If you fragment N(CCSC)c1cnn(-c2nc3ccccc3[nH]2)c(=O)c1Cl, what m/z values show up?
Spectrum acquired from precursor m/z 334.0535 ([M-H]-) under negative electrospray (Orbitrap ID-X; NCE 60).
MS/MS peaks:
strong (>30%): 158.0353
medium (5-30%): 46.9956 [CH3S-] 142.0405
weak (<5%): 91.0295 92.0249 120.0198 [C5H2N3O-] 131.0483 132.0561 157.0514 167.0357 197.0460 208.0618 [C11H6N5-] 209.0463 [C11H5N4O-]
